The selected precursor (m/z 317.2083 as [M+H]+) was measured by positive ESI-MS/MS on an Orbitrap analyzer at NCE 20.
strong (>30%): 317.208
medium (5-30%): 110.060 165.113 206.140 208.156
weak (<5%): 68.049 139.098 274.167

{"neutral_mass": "316.2012", "precursor_ion": "C16H25N6O+", "fragments": "208.156 C10H18N5+; 206.140 C10H16N5+; 165.113 C8H13N4+; 110.060 C6H8NO+", "formula": "C16H24N6O", "rdbe": "8", "groups": "tertiary amine; aniline nitrogen; piperazine; pyrimidine", "smiles": "n1oc(C)c(CN2CCN(c3nccc(N(C)C)n3)CC2)c1C"}
